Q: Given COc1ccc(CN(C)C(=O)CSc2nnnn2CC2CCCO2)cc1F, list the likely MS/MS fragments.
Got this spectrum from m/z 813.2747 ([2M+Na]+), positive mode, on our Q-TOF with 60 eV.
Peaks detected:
{125.9979, 3} C3H5NNaOS+, {190.0643, 9}, {192.0025, 4}, {192.0797, 32} C9H12FNNaO+, {264.0465, 36} C11H12FNNaO2S+, {267.0540, 6}, {390.1259, 100}
CCS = 265.7
